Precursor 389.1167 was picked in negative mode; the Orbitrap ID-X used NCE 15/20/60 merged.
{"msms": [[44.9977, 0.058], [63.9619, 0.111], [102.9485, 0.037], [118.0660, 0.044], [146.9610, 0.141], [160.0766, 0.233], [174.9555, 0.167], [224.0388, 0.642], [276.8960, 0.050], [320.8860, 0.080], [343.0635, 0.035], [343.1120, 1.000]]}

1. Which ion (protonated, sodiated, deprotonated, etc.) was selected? [M+HCOO]-
2. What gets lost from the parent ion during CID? CH2O2 (formic acid from the adduct) to 343.1120
3. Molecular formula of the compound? C18H20N2O3S
4. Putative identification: 1-acetyl-N-(1-phenylethyl)-5-indolinesulfonamide
5. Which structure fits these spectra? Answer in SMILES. O=S(=O)(NC(C)c1ccccc1)c1ccc2c(c1)CCN2C(C)=O
